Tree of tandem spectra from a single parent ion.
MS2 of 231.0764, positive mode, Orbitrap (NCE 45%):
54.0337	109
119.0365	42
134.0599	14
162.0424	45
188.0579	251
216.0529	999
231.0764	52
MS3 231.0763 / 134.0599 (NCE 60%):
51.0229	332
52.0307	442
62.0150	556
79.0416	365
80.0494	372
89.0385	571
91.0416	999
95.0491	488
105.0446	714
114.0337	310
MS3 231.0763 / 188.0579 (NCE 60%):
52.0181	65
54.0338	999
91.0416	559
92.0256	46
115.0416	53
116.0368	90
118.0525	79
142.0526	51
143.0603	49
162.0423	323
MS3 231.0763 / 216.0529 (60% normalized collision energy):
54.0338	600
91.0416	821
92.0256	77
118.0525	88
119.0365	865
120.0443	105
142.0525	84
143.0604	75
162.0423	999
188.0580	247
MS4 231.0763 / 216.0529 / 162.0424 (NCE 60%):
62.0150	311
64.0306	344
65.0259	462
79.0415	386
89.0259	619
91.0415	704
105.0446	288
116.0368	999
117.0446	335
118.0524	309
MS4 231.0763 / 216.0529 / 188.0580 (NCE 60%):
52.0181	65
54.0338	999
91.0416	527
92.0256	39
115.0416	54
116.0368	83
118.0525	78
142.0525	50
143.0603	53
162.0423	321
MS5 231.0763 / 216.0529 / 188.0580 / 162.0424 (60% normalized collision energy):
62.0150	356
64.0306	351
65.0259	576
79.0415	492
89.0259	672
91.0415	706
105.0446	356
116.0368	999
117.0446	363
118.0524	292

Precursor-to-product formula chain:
C12H11N2O3+, minus C2H3O gives C10H8N2O2+
C12H11N2O3+, minus CH3 gives C11H8N2O3+, minus C3H2O gives C8H6N2O2+
C12H11N2O3+, minus CH3 gives C11H8N2O3+, minus CO gives C10H8N2O2+, minus C2H2 gives C8H6N2O2+
1. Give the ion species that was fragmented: [M+H]+
2. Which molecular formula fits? C12H10N2O3
3. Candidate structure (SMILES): COc1ccccc1-c1ncc(C(=O)O)cn1
